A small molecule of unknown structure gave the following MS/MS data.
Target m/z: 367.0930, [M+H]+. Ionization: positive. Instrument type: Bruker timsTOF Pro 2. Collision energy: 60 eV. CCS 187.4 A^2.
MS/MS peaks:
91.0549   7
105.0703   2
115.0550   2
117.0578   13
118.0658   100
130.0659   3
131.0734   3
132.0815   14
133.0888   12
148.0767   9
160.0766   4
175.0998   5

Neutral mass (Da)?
366.0850
Determine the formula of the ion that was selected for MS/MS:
C17H17F2N2O3S+
Identify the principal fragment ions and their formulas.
133.0888 C9H11N+; 117.0578 C8H7N+
What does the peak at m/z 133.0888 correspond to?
C9H11N+
Which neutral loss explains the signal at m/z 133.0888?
C8H6F2NO3S
Top-ranked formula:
C17H16F2N2O3S
How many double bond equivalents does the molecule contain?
10
Detected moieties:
amide; aniline nitrogen; sulfonamide; benzene ring; aryl fluoride
Which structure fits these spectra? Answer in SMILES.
CC(=O)N1c2ccc(S(=O)(=O)Nc3cc(F)cc(F)c3)cc2CC1C
